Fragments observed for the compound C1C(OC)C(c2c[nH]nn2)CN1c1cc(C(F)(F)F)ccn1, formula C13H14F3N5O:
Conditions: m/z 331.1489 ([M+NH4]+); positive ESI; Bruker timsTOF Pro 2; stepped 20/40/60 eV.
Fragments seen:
strong (>30%): 80.0495 [C5H6N+] 107.0606 [C6H7N2+] 331.1478
CCS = 193.3
